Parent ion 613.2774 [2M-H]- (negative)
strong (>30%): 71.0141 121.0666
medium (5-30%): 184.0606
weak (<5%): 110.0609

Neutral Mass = 307.1420
Formula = C16H21NO5
Fragments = 184.0606 C8H10NO4-; 121.0666 C8H9O-; 110.0609 C6H8NO-; 71.0141 C3H3O2-
Groups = carboxylic acid; amide; benzene ring; morpholine
Smiles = O=C(CCOc1ccc(C)c(C)c1)N1CCOCC1C(=O)O
Instrument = Bruker timsTOF Pro 2
Collision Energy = 60 eV
Ccs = 238.8
